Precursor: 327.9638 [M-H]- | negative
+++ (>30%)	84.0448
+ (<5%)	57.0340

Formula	C12H12BrNO3S
Smiles	CC(=O)N1C(C(=O)O)CSC1c1cccc(Br)c1
Instrument	Orbitrap ID-X
Collision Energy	NCE 30
